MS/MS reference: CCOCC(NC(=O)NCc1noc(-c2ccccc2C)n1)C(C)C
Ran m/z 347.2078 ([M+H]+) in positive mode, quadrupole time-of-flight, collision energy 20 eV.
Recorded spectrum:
119.0499 8
130.0871 4 C6H12NO2+
132.1390 13 C7H18NO+
190.0984 100 C10H12N3O+
301.1666 7 C16H21N4O2+
347.2082 2 C18H27N4O3+
